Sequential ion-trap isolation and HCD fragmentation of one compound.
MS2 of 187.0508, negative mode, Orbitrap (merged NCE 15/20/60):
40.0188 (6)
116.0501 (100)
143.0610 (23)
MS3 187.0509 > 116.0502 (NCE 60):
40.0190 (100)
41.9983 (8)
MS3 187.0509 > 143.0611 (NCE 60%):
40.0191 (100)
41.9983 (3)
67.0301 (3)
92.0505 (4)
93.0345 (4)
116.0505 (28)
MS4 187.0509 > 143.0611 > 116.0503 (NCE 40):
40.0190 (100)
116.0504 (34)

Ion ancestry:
C10H7N2O2- -(CO2)-> C9H7N2- -(CHN)-> C8H6N-
Question: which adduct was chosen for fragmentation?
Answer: [M-H]-
Question: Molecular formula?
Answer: C10H8N2O2
Question: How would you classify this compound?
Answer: Azoles
Question: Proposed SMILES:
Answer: O=C(O)c1ccnn1-c1ccccc1
